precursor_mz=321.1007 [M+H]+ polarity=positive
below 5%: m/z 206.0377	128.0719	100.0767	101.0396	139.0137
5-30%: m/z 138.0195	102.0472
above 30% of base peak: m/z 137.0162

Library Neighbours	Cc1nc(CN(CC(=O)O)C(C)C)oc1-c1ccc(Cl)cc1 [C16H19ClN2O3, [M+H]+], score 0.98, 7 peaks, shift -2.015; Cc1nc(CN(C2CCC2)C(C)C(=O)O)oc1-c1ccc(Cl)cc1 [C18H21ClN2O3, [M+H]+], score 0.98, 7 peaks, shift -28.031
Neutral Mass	320.0928
Formula	C16H17ClN2O3
Fragments	206.0377 C11H9ClNO+, 128.0719 C6H10NO2+, 100.0767 C5H10NO+
Smiles	Cc1nc(CN2CCCC2C(=O)O)oc1-c1ccc(Cl)cc1
Instrument	Bruker timsTOF Pro 2
Collision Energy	40 eV
Ccs	177.5
